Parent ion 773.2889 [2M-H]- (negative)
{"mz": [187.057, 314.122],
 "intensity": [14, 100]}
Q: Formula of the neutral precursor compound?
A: C21H22FNO5
Q: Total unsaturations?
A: 11
Q: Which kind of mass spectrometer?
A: Bruker timsTOF Pro 2
Q: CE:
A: 60 eV
Q: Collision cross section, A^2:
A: 276.0
